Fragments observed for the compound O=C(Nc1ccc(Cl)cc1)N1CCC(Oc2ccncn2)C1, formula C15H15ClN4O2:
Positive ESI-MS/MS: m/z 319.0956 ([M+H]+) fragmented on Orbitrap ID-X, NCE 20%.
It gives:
[70.065, 84] (C4H8N+) | [96.044, 9] (C5H6NO+) | [97.039, 13] (C4H5N2O+) | [149.071, 4] (C8H9N2O+) | [192.076, 85] (C9H10N3O2+) | [223.063, 100] (C11H12ClN2O+) | [319.096, 3] (C15H16ClN4O2+)
